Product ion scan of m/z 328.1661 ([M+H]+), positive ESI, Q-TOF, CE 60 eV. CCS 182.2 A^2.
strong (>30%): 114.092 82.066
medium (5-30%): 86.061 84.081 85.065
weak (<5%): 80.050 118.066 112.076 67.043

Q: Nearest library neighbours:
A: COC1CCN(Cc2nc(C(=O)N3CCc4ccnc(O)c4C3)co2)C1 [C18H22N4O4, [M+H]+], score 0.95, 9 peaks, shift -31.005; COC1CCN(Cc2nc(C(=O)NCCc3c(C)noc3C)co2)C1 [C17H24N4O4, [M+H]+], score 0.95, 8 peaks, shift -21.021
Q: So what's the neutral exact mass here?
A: 327.1583
Q: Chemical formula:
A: C18H21N3O3
Q: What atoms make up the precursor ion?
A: C18H22N3O3+
Q: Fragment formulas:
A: 114.092 C6H12NO+, 86.061 C4H8NO+, 85.065 C5H9O+, 84.081 C5H10N+, 82.066 C5H8N+
Q: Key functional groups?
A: amide; methoxy; tertiary amine; benzene ring; pyrrolidine
Q: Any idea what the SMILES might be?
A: N1(Cc2nc(C(=O)N3Cc4ccccc4C3)co2)CCC(OC)C1
